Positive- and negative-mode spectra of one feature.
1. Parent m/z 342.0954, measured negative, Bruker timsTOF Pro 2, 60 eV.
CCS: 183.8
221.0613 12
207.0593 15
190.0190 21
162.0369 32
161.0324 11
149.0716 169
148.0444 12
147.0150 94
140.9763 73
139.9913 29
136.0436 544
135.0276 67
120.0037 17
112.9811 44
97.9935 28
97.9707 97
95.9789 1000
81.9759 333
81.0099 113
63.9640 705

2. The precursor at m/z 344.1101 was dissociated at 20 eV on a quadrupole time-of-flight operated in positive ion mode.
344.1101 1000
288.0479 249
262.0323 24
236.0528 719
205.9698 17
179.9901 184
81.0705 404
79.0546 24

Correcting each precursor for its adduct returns 343.1027 from 342.0954 as [M-H]-; 343.1028 from 344.1101 as [M+H]+.
- Which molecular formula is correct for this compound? C14H21N3O3S2
- Major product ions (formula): from the [M+H]+ precursor, 288.0479 C10H14N3O3S2+, 236.0528 C7H14N3O2S2+, 81.0705 C6H9+
- Give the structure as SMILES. C1CC=CC1(C)C(=O)Nc1ncc(S(=O)(=O)NC(C)(C)C)s1
